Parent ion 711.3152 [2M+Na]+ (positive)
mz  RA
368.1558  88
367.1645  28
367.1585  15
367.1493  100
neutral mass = 344.1637
formula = C21H20N4O
instrument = Bruker timsTOF Pro 2
collision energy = 60 eV
ccs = 268.1
